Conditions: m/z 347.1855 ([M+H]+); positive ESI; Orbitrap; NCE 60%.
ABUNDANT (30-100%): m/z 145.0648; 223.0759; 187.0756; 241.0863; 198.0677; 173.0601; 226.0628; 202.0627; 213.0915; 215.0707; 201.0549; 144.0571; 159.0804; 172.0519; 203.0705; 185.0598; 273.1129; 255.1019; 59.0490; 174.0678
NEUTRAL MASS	346.1780
PRECURSOR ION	C20H27O5+
FORMULA	C20H26O5
RDBE	8
CLASS	Phenylpropanoids and polyketides / Coumarins and derivatives
GROUPS	alcohol; methoxy; benzene ring
SMILES	C=CC(C)(C)c1cc2cc(CC(O)C(C)(C)O)c(OC)cc2oc1=O
NAME	Swietenocoumarin I
